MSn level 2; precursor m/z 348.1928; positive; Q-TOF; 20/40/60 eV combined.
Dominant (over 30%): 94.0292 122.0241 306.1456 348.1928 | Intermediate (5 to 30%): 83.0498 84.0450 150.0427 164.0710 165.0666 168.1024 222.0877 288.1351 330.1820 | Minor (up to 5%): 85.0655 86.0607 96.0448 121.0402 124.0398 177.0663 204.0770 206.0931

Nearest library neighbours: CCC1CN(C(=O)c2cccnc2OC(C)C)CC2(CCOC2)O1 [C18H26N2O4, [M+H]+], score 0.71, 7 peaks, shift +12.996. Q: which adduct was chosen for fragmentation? [M+H]+. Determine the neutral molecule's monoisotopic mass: 347.1845. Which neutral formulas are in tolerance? C18H25N3O4 (+2.9 ppm), C15H29ClF3NO2 (+4.7 ppm), C14H27FN5O2P (-9.0 ppm); 35 CHNOPSFCl formulas within 10 ppm. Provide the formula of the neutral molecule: C18H25N3O4. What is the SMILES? CC(C)Oc1cncc(C(=O)NC2CCN(C3CCOCC3)C2=O)c1.
